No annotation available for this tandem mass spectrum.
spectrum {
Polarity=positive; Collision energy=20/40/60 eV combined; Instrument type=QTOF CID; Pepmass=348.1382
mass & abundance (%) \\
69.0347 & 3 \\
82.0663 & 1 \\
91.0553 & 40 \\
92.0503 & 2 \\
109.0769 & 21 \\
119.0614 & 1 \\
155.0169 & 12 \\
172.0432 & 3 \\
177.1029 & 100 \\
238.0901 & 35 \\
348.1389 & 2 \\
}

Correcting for [M+H]+, the parent compound comes out at 348.1382 - 1.0073 = 347.1309 Da.
Only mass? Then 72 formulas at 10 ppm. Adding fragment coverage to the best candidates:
C10H21N9OS2 -0.4 ppm, 100%
C15H15F2N7O +0.9 ppm, 100%
C17H21N3O3S +1.6 ppm, 100%
C13H21N3O8 -5.6 ppm, 100%
Fragments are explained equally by C17H21N3O3S and C13H21N3O8; identified formula C17H21N3O3S (+1.6 ppm, RDBE 9).
With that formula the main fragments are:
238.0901 C12H16NO2S+, loss of C5H6N2O
177.1029 C10H13N2O+, loss of C7H9NO2S
172.0432 C7H10NO2S+, loss of C10H12N2O
155.0169 C7H7O2S+, loss of C10H15N3O
109.0769 C6H9N2+, loss of C11H13NO3S
91.0553 C7H7+, loss of C10H15N3O3S
Fragment-to-structure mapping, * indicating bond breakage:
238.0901 *C1(NS(=O)(=O)c2ccc(C)cc2)CCCC1
177.1029 *C1(c2noc(C3CC3)n2)CCCC1
172.0432 *NS(=O)(=O)c1ccc(C)cc1
155.0169 *S(=O)(=O)c1ccc(C)cc1
All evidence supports C17H21N3O3S with the connectivity Cc1ccc(S(=O)(=O)NC2(c3noc(C4CC4)n3)CCCC2)cc1.
